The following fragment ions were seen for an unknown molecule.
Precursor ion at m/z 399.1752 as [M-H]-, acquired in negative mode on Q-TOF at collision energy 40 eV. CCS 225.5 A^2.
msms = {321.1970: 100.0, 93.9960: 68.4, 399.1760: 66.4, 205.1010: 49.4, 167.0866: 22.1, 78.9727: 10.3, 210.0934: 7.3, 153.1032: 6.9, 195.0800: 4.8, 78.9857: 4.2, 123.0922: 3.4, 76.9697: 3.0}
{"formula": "C22H28N2O3S", "smiles": "CS(=O)(=O)NC1CCCCC1CNC(=O)C1CC1c1ccc2ccccc2c1"}
